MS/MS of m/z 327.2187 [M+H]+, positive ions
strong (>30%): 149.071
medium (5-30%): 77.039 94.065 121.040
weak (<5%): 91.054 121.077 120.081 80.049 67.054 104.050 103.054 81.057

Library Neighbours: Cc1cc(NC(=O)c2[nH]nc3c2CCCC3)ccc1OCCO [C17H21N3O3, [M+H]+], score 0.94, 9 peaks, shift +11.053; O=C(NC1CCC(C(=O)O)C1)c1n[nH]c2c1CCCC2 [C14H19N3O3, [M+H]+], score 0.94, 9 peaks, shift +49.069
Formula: C19H26N4O
Diagnostic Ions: 91.054 = benzyl/tropylium; 77.039 = phenyl
Smiles: CC(C)c1ccc(C(N)CNC(=O)c2n[nH]c3c2CCCC3)cc1
Instrument: Bruker timsTOF Pro 2
Collision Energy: 60 eV
Ccs: 192.5
